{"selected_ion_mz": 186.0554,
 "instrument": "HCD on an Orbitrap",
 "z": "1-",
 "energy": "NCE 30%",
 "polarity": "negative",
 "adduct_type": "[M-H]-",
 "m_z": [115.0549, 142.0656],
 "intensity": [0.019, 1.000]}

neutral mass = 187.0633
candidate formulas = C6H10ClN5 (+1.1 ppm), C6H9F4NO (+3.5 ppm), C11H9NO2 (-3.5 ppm)
formula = C11H9NO2
neutral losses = CO2 (carbon dioxide) to 142.0656
smiles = [nH]1c(C(=O)O)ccc1-c1ccccc1
